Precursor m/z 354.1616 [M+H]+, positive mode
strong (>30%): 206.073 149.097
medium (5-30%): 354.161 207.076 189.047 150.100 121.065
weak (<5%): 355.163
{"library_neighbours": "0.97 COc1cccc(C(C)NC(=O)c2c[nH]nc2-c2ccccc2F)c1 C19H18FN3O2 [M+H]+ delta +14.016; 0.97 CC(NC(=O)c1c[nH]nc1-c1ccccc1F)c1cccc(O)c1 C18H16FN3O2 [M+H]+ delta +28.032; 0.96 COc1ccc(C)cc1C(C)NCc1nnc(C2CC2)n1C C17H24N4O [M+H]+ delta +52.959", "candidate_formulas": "C20H20FN3O2 (+1.0 ppm), C13H28N3O4PS (+1.4 ppm), C23H19N3O (+4.3 ppm), C12H24F5N3OS (-4.8 ppm), C10H24ClN9OS (+8.5 ppm); 55 CHNOPSFCl formulas within 10 ppm", "formula": "C20H20FN3O2", "groups": "amide, benzene ring, pyrazole, aryl fluoride", "smiles": "CCOc1cccc(C(C)NC(=O)c2c[nH]nc2-c2ccccc2F)c1", "instrument": "Bruker timsTOF Pro 2", "collision_energy": "20 eV", "ccs": "183.9"}
